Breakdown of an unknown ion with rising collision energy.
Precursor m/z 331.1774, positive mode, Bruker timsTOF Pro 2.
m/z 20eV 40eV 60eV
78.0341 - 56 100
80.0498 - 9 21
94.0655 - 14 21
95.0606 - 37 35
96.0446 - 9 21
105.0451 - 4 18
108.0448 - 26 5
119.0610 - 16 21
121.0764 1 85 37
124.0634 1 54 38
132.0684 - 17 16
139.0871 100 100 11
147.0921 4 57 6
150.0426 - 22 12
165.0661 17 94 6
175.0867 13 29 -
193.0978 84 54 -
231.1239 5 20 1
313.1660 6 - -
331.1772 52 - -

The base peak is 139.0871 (C7H11N2O+) when the collision energy is low and 78.0341 (C5H4N+) when it is high.
Q: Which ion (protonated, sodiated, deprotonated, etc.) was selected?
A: [M+H]+
Q: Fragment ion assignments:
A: 231.1239 C12H15N4O+; 193.0978 C10H13N2O2+; 175.0867 C10H11N2O+; 165.0661 C8H9N2O2+; 150.0426 C7H6N2O2+; 147.0921 C9H11N2+; 139.0871 C7H11N2O+; 132.0684 C8H8N2+
Q: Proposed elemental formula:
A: C17H22N4O3
Q: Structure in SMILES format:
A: O=C(C1CCCOC1c1ccnn1C)N(C)c1ncccc1OC
